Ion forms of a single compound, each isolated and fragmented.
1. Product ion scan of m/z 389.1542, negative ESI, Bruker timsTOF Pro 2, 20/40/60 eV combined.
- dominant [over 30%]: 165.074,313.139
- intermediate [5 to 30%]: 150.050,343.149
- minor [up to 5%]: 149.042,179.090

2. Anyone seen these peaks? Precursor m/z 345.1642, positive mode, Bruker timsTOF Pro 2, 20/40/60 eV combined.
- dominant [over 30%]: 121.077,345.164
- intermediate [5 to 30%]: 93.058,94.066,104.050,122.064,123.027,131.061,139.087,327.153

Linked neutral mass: 344.1560 from 389.1542 as [M+HCOO]-, 344.1569 from 345.1642 as [M+H]+
Empirical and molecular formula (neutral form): C19H24N2O2S. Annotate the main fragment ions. from the [M+H]+ precursor, 327.153 C19H23N2OS+, 139.087 C7H11N2O+, 121.077 C7H9N2+, 94.066 C6H8N+, 93.058 C6H7N+. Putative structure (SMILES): CC(C)(C)c1ccc(SCC(=O)NC(CO)c2ccccn2)cc1.
